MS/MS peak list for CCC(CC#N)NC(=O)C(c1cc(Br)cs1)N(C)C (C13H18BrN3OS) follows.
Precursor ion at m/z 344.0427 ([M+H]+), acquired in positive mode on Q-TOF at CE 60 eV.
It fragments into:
84.004 41
94.996 9
96.003 15
108.003 10
123.998 4
124.034 5
138.037 4
162.922 57
173.915 40
174.921 91
186.921 27
188.938 7
189.933 100
201.909 18
215.948 17
217.965 6
229.964 27
